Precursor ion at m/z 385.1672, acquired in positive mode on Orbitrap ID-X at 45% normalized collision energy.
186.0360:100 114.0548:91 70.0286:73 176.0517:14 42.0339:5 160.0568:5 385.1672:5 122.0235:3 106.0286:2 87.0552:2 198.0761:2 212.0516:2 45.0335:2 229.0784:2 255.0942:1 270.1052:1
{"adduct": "[M+H]+", "neutral_mass": "384.1609", "candidate_formulas": "C8H21F5N10S (+2.0 ppm), C17H22F2N4O4 (-2.6 ppm), C17H28ClF3N2S (-3.8 ppm), C16H30Cl2N2O4 (+4.3 ppm); 51 CHNOPSFCl formulas within 5 ppm", "formula": "C17H22F2N4O4", "precursor_ion": "C17H23F2N4O4+", "fragments": "186.0360 C8H6F2NO2+, 160.0568 C7H8F2NO+, 114.0548 C5H8NO2+, 70.0286 C3H4NO+, 42.0339 C2H4N+", "smiles": "O=C(c1ccnc(OCC(F)F)c1)N1CCN(C(=O)N2CCOCC2)CC1"}
